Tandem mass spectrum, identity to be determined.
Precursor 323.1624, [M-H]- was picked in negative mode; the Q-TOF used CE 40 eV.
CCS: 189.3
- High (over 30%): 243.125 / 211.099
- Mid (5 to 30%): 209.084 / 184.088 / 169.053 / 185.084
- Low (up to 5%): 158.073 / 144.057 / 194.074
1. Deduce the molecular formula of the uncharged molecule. C17H20N6O
2. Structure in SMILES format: COC1CC(c2nc(-c3cccnc3)c[nH]2)N(Cc2ccn[nH]2)C1
